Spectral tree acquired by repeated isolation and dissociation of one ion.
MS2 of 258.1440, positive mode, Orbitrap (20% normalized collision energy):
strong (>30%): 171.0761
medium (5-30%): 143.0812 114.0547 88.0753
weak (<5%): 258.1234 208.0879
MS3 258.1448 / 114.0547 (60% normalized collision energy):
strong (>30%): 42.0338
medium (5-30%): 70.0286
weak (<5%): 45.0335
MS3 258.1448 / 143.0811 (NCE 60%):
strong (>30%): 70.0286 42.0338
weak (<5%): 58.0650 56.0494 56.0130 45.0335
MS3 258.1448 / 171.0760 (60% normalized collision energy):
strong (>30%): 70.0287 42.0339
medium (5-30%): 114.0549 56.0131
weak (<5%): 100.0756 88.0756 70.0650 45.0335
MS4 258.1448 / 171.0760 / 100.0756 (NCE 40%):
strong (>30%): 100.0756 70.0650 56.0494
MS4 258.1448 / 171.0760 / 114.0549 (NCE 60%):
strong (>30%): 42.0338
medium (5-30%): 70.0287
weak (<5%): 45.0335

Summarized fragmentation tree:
C11H20N3O4+, minus C6H12N2O2 gives C5H8NO2+
C11H20N3O4+, minus C5H9NO2 gives C6H11N2O2+
C11H20N3O4+, minus C4H9NO gives C7H11N2O3+, minus C2HNO2 gives C5H10NO+
C11H20N3O4+, minus C4H9NO gives C7H11N2O3+, minus C2H3NO gives C5H8NO2+
- In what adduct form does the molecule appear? [M+H]+
- Determine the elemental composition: C11H19N3O4
- Compound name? N-[2-(morpholin-4-yl)-2-oxoethyl]morpholine-4-carboxamide
- What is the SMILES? O=C(CNC(=O)N1CCOCC1)N1CCOCC1
